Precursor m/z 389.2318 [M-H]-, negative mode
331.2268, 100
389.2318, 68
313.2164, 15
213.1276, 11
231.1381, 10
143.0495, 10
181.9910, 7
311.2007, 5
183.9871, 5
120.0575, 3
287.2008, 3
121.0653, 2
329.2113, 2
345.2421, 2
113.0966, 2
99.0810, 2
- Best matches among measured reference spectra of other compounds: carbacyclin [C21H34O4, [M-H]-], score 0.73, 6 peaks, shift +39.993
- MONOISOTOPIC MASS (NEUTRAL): 390.2406
- Chemical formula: C23H34O5
- Can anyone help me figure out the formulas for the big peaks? 331.2268 C21H31O3-, 313.2164 C21H29O2-, 231.1381 C15H19O2-, 213.1276 C15H17O-, 143.0495 C10H7O-
- Top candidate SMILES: CCCCCC(O)CCC1C(O)CC2Cc3c(cccc3OCC(=O)O)CC21
- Molecule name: Treprostinil
- Which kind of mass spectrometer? Orbitrap ID-X
- Which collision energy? stepped or merged NCE 20/45/60
